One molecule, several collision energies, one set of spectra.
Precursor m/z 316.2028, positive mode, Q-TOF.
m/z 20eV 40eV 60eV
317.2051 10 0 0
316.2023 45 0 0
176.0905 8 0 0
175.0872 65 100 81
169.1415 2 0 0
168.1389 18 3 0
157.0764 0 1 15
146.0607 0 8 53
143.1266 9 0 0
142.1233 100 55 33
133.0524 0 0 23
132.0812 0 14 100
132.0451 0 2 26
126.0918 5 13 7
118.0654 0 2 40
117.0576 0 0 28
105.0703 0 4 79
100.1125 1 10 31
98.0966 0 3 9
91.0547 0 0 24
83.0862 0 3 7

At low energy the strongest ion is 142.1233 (C8H16NO+), but at high energy 132.0812 (C9H10N+) outgrows it.
{"adduct": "[M+H]+", "fragments": "175.0872 C10H11N2O+; 168.1389 C10H18NO+; 157.0764 C10H9N2+; 146.0607 C9H8NO+; 142.1233 C8H16NO+; 133.0524 C8H7NO+; 132.0812 C9H10N+; 132.0451 C8H6NO+", "formula": "C18H25N3O2", "smiles": "CC(CC(=O)N1CCCCCC1)Nc1ccc2c(c1)C(=O)NC2"}
